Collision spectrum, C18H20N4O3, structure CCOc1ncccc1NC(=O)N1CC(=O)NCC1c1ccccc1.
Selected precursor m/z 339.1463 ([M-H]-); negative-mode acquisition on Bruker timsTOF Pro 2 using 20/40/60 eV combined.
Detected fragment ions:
m/z 339.145: 14; m/z 201.066: 10; m/z 175.088: 51; m/z 146.061: 3; m/z 132.082: 100; m/z 130.066: 26; m/z 108.032: 4
